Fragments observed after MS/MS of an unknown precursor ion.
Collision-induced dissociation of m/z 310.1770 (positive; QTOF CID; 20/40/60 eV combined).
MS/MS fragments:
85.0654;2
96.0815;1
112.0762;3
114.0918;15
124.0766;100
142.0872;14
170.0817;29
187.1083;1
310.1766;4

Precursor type [M+H]+; M(neutral) = 310.1770 - 1.0073 = 309.1697 Da.
How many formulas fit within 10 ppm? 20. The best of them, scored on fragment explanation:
C15H23N3O4 +2.8 ppm, 100%
C13H25F2N3OS +3.5 ppm, 92%
C9H24N7O3P +6.1 ppm, 100%
C10H21F2N7O2 -8.9 ppm, 100%
C14H26F2NO2P +9.1 ppm, 82%
Fragment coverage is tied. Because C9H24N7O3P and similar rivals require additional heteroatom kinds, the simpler C15H23N3O4 is chosen (+2.8 ppm; RDBE 6).
Key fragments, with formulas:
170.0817 C8H12NO3+, loss of C7H12N2O
142.0872 C7H12NO2+, loss of C8H12N2O2
124.0766 C7H10NO+, loss of C8H14N2O3
114.0918 C6H12NO+, loss of C9H12N2O3
112.0762 C6H10NO+, loss of C9H14N2O3
Portions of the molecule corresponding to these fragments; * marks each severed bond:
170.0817 *C(=O)CN1CCCCC(O)C1=O
142.0872 *CN1CCCCC(O)C1=O
124.0766 *Cc1oc(CC)nc1C
112.0762 *c1oc(CC)nc1C
This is N-[(2-ethyl-4-methyl-1,3-oxazol-5-yl)methyl]-2-(3-hydroxy-2-oxoazepan-1-yl)acetamide (C15H23N3O4): CCc1nc(C)c(CNC(=O)CN2CCCCC(O)C2=O)o1
